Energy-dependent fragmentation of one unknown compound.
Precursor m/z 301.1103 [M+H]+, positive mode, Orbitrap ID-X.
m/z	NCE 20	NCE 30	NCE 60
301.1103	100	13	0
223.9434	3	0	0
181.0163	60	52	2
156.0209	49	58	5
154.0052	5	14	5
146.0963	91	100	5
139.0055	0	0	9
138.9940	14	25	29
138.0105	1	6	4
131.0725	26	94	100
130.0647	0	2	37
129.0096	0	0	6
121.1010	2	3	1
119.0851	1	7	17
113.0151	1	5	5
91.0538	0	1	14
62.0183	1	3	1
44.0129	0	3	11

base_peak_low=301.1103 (C17H18ClN2O+); base_peak_high=131.0725 (C9H9N+)
{"fragments": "181.0163 C8H6ClN2O+; 156.0209 C7H7ClNO+; 154.0052 C7H5ClNO+; 146.0963 C10H12N+; 138.9940 C7H4ClO+; 131.0725 C9H9N+; 130.0647 C9H8N+; 119.0851 C9H11+", "formula": "C17H17ClN2O", "smiles": "Cc1cc(C)c(C=NNC(=O)c2cccc(Cl)c2)c(C)c1", "name": "3-chloro-N'-(mesitylmethylene)benzohydrazide"}
